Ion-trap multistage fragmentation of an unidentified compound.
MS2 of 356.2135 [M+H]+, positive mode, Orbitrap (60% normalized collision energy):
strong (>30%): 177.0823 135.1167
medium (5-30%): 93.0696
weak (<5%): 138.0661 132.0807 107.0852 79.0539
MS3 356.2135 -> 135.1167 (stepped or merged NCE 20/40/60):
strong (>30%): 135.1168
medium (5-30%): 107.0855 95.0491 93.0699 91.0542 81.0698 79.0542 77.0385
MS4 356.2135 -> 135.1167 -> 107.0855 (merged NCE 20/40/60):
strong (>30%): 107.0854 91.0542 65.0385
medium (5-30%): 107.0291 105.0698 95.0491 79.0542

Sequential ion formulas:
C21H27FN3O+ -(C11H12FN3O)-> C10H15+ -(C2H4)-> C8H11+
Anyone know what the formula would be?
C21H26FN3O
Proposed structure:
Cn1c(CCNC(=O)C23CC4CC(CC(C4)C2)C3)nc2ccc(F)cc21
